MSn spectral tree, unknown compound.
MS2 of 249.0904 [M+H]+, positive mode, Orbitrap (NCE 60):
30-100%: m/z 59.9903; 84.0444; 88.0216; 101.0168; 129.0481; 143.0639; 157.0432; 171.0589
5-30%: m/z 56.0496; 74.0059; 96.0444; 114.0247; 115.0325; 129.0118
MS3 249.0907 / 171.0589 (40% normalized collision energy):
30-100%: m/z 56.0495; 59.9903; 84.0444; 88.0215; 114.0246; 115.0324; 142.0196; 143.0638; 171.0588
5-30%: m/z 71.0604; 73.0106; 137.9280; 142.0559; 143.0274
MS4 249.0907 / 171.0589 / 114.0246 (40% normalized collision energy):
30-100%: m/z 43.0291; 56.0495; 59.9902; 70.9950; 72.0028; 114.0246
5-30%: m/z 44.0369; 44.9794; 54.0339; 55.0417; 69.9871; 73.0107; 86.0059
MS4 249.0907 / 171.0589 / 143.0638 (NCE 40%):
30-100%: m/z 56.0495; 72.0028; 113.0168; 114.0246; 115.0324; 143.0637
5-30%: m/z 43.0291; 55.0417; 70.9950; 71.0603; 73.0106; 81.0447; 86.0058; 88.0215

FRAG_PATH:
C9H17N2O4S+, minus C2H6O3 gives C7H11N2OS+, minus C3H5O gives C4H6N2S+
C9H17N2O4S+, minus C2H6O3 gives C7H11N2OS+, minus CO gives C6H11N2S+
Formula	C9H16N2O4S
Smiles	CCNC1=NC2C(OC(CO)C(O)C2O)S1
Name	2-(Ethylamino)-5-(hydroxymethyl)-5,6,7,7a-tetrahydro-3aH-pyrano[3,2-d][1,3]thiazole-6,7-diol
